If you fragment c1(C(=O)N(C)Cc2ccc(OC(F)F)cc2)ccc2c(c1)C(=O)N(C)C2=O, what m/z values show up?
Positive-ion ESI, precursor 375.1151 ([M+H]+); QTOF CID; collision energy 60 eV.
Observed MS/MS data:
  77.038 = 6 C6H5+
  79.054 = 2 C6H7+
  103.018 = 3 C7H3O+
  107.049 = 100 C7H7O+
  157.046 = 5 C8H7F2O+
